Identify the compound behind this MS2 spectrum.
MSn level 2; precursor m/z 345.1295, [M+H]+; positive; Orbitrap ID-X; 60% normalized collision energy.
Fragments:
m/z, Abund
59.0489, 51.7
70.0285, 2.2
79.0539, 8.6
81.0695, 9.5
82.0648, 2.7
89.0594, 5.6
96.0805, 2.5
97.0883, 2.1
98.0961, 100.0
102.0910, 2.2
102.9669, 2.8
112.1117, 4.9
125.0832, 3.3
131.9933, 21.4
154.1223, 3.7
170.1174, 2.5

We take [M+H]+, so the intact neutral weighs 345.1295 - 1.0073 = 344.1222 Da.
There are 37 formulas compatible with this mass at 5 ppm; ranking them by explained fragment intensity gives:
C9H25N6O2PS2 +1.2 ppm, 100%
C15H24N2O3S2 -1.8 ppm, 100%
C11H20F3N4O3P -0.8 ppm, 99%
Coverage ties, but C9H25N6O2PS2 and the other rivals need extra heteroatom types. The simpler C15H24N2O3S2 is right (-1.8 ppm; RDBE 5).
Peak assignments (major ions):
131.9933 C4H6NS2+, loss of C11H19NO3
98.0961 C6H12N+, loss of C9H13NO3S2
81.0695 C6H9+, loss of C9H16N2O3S2
79.0539 C6H7+, loss of C9H18N2O3S2
59.0489 C3H7O+, loss of C12H18N2O2S2
All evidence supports C15H24N2O3S2 with the connectivity COCC(OC)C(=O)N1CCC(CSc2nc(C)cs2)CC1.
